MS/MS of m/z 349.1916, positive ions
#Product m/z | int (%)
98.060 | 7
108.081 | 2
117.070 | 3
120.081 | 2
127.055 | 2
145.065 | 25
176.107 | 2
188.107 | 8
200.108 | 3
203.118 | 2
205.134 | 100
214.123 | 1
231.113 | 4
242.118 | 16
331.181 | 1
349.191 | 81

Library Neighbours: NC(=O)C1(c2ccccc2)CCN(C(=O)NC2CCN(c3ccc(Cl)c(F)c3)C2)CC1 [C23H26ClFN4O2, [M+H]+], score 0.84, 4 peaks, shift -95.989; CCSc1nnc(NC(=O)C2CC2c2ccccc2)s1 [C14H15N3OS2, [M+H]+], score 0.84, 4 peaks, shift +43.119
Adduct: [M+H]+
Neutral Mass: 348.1838
Candidate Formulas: C14H26ClFN6O (+0.7 ppm), C22H24N2O2 (+1.6 ppm), C15H29N2O5P (+8.4 ppm), C19H25F5 (-9.5 ppm); 42 CHNOPSFCl formulas within 10 ppm
Formula: C22H24N2O2
Precursor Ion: C22H25N2O2+
Smiles: CN(C(=O)C1CCN(C(=O)C2CC2c2ccccc2)C1)c1ccccc1
Instrument: Bruker timsTOF Pro 2
Collision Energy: 20 eV
Ccs: 189.1
